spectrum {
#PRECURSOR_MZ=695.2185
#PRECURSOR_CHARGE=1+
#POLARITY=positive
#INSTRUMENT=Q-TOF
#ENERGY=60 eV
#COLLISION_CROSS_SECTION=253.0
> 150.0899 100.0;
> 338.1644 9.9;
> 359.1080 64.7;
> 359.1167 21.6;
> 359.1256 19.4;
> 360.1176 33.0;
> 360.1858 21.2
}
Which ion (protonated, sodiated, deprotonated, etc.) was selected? [2M+Na]+. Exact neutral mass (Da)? 336.1144. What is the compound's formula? C16H20N2O4S. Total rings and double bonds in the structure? 8. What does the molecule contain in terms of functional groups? carboxylic acid, amide, lactam, thioether, benzene ring. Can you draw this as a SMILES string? CC(C)CN(CCC(=O)O)C(=O)c1ccc2c(c1)NC(=O)CS2.
